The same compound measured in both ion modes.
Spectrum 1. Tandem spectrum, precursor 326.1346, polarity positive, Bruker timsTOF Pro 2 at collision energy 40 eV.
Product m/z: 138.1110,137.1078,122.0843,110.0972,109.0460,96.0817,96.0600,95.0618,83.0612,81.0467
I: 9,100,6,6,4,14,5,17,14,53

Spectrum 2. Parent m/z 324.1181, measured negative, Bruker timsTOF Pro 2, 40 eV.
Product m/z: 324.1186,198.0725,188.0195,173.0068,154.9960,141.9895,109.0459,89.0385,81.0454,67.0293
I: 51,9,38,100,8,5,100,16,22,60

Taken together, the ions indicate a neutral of 325.1273 from 326.1346 as [M+H]+, 325.1254 from 324.1181 as [M-H]-.
- Write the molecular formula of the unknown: C15H20FN3O2S
- Assign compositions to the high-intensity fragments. from the [M+H]+ precursor, 137.1078 C8H13N2+, 122.0843 C7H10N2+, 109.0460 C7H6F+, 83.0612 C4H7N2+
- Canonical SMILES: S(=O)(=O)(NCc1nccn1CC(C)C)c1cccc(F)c1C
